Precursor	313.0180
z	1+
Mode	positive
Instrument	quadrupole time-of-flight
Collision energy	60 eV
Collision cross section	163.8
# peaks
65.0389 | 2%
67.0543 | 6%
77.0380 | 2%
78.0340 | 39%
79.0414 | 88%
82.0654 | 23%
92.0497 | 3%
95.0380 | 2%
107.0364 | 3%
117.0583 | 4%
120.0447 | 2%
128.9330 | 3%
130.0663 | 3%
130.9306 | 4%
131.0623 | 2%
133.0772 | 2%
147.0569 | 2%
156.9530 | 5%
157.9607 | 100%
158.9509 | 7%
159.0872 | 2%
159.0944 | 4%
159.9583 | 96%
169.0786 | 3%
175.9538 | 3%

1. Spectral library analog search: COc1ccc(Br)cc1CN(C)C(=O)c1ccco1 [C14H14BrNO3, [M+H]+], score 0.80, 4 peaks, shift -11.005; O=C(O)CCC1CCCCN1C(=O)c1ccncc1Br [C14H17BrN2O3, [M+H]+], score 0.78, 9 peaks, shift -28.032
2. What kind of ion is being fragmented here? [M+H]+
3. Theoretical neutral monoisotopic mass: 312.0110
4. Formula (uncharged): C12H13BrN2O3
5. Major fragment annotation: 157.9607 C5H5BrN+; 79.0414 C5H5N+; 78.0340 C5H4N+
6. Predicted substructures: carboxylic acid, amide, pyridine, piperidine, aryl bromide
7. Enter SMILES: O=C(O)C1CCN(C(=O)c2ccncc2Br)CC1
